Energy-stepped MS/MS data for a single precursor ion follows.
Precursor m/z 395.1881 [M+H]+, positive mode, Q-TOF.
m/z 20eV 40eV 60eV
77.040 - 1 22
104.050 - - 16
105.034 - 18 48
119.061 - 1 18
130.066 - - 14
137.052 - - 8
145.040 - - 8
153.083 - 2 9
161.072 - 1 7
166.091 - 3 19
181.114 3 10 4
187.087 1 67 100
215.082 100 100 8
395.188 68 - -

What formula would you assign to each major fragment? 215.082 C12H11N2O2+, 181.114 C10H14FN2+, 166.091 C9H11FN2+, 119.061 C7H7N2+, 104.050 C7H6N+. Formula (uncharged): C22H23FN4O2. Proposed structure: c1c(F)ccc2c1N(C(=O)CCCc1nnc(-c3ccccc3)o1)CCCN2C.
